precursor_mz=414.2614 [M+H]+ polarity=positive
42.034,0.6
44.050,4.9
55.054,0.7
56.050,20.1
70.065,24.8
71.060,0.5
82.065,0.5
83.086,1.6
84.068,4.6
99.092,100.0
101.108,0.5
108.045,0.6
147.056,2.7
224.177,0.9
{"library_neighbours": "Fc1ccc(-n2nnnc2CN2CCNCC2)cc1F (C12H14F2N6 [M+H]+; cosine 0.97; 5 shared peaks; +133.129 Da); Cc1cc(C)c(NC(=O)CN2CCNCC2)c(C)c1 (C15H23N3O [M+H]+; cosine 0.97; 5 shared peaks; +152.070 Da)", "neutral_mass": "413.2539", "formula": "C21H31N7O2", "fragments": "99.092 C5H11N2+; 84.068 C4H8N2+; 70.065 C4H8N+; 56.050 C3H6N+; 44.050 C2H6N+", "smiles": "CCOc1ccc(-n2nnnc2CN2CCN(C(=O)NC3CCCCC3)CC2)cc1", "instrument": "Orbitrap ID-X", "collision_energy": "60% (normalized)"}
